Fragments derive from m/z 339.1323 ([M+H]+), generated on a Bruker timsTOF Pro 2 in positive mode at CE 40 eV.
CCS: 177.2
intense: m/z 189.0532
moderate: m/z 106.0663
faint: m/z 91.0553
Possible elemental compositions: C12H23N2O7P (+2.2 ppm), C17H17F3N2O2 (+2.4 ppm), C17H23ClN2OS (+9.1 ppm); 71 CHNOPSFCl formulas within 10 ppm
Chemical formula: C17H17F3N2O2
Major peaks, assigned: 189.0532 C9H8F3O+
Rings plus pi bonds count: 9
Anyone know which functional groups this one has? amide, secondary amine, benzene ring, trifluoromethyl
Structure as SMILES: NC(=O)C(NCc1cccc(OCC(F)(F)F)c1)c1ccccc1
What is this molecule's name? 2-phenyl-2-({[3-(2,2,2-trifluoroethoxy)phenyl]methyl}amino)acetamide
